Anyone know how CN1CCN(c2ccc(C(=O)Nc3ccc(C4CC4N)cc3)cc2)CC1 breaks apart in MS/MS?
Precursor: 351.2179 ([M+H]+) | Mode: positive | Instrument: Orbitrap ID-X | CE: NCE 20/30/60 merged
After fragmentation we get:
m/z 58.065 7 (C3H8N+); 70.065 3 (C4H8N+); 105.033 9 (C7H5O+); 105.070 3 (C8H9+); 120.081 5 (C8H10N+); 146.060 11 (C9H8NO+); 203.118 100 (C12H15N2O+); 351.219 11 (C21H27N4O+)
